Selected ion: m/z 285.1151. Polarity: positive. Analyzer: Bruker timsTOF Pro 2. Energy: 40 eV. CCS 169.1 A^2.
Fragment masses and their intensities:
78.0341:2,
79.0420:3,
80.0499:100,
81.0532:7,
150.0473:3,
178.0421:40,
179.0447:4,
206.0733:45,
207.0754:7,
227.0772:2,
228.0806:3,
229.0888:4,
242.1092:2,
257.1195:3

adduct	[M+H]+
neutral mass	284.1073
precursor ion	C15H14FN4O+
fragments	229.0888 C12H10FN4+, 206.0733 C10H9FN3O+, 178.0421 C8H5FN3O+, 150.0473 C7H5FN3+, 80.0499 C5H6N+
formula	C15H13FN4O
rdbe	11
groups	amide, benzene ring, pyridine, imidazole, aryl fluoride
smiles	CCn1c(NC(=O)c2ccncc2)nc2cc(F)ccc21
